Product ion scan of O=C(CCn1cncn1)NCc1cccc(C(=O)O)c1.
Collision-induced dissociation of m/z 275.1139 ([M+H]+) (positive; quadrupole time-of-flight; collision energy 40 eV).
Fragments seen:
	77.0394[3] C6H5+
	91.0547[2] C7H7+
	106.0659[4] C7H8N+
	107.0501[6] C7H7O+
	130.0658[9] C9H8N+
	134.0607[3] C8H8NO+
	135.0451[100] C8H7O2+
	158.0718[5]
	188.0714[23] C11H10NO2+
	257.1037[5] C13H13N4O2+
Ion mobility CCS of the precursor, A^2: 154.5
